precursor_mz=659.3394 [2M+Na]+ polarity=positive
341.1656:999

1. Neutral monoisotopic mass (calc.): 318.1755
2. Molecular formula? C15H24F2N2O3
3. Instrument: Bruker timsTOF Pro 2
4. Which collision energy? 60 eV
5. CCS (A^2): 230.0
